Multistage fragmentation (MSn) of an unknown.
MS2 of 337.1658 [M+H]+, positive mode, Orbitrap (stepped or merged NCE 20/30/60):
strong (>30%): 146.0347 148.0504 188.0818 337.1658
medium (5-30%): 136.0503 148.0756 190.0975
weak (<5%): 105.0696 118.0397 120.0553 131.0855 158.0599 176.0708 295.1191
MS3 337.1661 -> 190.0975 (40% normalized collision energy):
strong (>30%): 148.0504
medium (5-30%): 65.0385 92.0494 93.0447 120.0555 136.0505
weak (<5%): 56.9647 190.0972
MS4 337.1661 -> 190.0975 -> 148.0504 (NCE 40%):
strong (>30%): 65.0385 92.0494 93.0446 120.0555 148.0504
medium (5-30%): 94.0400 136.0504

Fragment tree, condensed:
C19H21N4O2+ -(C9H9NO)-> C10H12N3O+ -(C3H6)-> C7H6N3O+
- Assigned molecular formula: C19H20N4O2
- What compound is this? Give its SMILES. CC(C)n1ncc2cc(C(=O)N3CCc4ccc(O)cc4C3)cnc21
